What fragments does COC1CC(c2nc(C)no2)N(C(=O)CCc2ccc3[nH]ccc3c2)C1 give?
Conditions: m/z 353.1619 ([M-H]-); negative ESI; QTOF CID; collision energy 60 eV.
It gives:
strong (>30%): 142.0656 168.0654 168.0783
medium (5-30%): 109.0408 116.0497 134.0359 135.0544 168.0823
CCS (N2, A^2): 181.4
